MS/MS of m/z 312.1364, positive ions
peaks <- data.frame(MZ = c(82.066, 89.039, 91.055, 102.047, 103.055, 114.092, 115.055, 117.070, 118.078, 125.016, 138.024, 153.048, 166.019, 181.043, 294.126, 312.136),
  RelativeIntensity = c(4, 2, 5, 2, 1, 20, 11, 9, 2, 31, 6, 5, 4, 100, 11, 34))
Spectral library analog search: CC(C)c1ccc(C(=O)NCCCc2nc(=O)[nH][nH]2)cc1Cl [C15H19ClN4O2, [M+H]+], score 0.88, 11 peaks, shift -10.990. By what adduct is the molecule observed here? [M+H]+. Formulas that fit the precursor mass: C16H22ClNO3 (+1.0 ppm), C11H22FN3O4S (-7.7 ppm), C9H21N5O5S (+8.9 ppm); 36 CHNOPSFCl formulas within 10 ppm. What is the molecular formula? C16H22ClNO3. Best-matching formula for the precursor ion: C16H23ClNO3+. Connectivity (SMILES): COC1CC(CO)N(C(=O)c2ccc(C(C)C)c(Cl)c2)C1. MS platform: Bruker timsTOF Pro 2. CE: stepped 20/40/60 eV. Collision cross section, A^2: 176.7.
